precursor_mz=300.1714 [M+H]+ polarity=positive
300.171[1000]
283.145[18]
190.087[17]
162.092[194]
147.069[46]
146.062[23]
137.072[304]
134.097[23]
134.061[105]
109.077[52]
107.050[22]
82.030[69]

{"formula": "C17H21N3O2", "fragments": "162.092 C10H12NO+; 147.069 C9H9NO+; 137.072 C7H9N2O+; 134.061 C8H8NO+; 109.077 C6H9N2+; 82.030 C4H4NO+", "name": "4-(3-ethyl-1-methyl-1H-pyrazole-4-carbonyl)-2,7-dimethyl-3,4-dihydro-2H-1,4-benzoxazine", "smiles": "CCc1nn(C)cc1C(=O)N1CC(C)Oc2cc(C)ccc21", "instrument": "Bruker timsTOF Pro 2", "collision_energy": "20/40/60 eV combined", "ccs": "174.7"}
